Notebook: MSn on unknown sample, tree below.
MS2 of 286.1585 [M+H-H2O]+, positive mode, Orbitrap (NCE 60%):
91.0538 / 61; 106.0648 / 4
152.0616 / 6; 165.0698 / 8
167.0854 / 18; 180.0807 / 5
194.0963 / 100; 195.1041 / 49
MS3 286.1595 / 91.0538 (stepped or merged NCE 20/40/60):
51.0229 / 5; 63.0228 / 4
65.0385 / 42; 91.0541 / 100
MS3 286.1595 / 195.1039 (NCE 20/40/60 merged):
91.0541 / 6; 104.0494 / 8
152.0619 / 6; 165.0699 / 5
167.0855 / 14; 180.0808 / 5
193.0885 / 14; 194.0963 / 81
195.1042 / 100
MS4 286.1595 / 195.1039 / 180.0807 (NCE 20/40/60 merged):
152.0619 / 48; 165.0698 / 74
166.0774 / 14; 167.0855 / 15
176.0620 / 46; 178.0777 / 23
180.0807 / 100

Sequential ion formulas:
C21H20N+, minus C14H13N gives C7H7+
C21H20N+, minus C7H7 gives C14H13N+, minus CH3 gives C13H10N+
{"formula": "C21H21NO", "smiles": "NC(Cc1ccccc1)C(O)(c1ccccc1)c1ccccc1"}
